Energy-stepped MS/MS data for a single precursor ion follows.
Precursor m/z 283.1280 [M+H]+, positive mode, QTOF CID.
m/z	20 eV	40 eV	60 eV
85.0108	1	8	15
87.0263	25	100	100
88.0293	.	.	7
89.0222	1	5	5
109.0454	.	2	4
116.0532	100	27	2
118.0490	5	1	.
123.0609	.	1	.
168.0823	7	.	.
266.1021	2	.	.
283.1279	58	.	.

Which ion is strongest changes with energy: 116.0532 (C5H10NS+) at the low end, 87.0263 (C4H7S+) at the high end.
1. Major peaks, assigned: 116.0532 C5H10NS+; 87.0263 C4H7S+; 85.0108 C4H5S+
2. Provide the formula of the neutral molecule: C14H19FN2OS
3. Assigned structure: O=C(N)C(CNC1CCSC1)Cc1ccc(F)cc1
